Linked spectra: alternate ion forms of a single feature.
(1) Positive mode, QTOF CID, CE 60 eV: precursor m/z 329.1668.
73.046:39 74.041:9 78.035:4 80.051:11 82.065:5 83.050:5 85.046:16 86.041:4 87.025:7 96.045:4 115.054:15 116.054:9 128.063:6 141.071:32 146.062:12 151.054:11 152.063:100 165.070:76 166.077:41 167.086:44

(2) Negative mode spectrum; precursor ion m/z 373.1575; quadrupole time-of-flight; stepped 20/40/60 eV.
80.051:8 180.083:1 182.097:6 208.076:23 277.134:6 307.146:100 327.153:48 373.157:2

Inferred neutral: 328.1595 from 329.1668 as [M+H]+, 328.1593 from 373.1575 as [M+HCOO]-
Assigned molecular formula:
C19H21FN2O2
MS2 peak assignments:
from the [M+H]+ precursor, 167.086 C13H11+, 166.077 C13H10+, 165.070 C13H9+, 85.046 C5H6F+, 73.046 C4H6F+
Putative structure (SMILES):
O=C(NC1CC1c1ccc2ccccc2c1)N1CCC(F)(CO)C1
